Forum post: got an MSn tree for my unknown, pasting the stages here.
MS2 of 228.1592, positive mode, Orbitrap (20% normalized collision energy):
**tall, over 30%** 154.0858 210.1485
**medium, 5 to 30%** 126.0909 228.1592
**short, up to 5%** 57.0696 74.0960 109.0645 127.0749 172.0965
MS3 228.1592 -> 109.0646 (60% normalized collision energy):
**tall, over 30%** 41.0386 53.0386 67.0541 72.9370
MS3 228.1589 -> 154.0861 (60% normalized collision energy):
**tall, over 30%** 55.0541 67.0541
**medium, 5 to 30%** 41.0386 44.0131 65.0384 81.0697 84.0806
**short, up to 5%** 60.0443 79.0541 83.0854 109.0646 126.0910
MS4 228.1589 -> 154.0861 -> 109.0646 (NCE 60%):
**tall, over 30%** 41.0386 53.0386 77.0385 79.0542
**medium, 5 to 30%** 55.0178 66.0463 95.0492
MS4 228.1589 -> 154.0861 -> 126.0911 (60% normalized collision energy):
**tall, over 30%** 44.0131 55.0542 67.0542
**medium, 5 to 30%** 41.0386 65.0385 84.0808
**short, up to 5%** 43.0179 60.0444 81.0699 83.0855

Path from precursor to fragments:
C12H22NO3+ -(C5H13NO2)-> C7H9O+
C12H22NO3+ -(C4H10O)-> C8H12NO2+ -(CH3NO)-> C7H9O+
C12H22NO3+ -(C4H10O)-> C8H12NO2+ -(CO)-> C7H12NO+
adduct: [M+H]+
formula: C12H21NO3
smiles: CC(C)(C)NC(=O)CC1(C(=O)O)CCCC1
